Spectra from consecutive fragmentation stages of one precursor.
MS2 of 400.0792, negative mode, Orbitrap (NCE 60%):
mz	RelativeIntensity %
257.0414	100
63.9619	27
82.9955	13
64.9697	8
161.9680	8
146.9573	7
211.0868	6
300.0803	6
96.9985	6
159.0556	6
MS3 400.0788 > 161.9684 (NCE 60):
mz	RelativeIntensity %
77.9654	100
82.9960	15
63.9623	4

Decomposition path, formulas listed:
C19H18N3O3S2- -(C15H14N2O)-> C4H4NO2S2-
Ion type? [M-H]-
Neutral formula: C19H19N3O3S2
Can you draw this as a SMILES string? O=C(c1ccc2cc[nH]c2c1)N1CC2CC1CC2NS(=O)(=O)c1cccs1
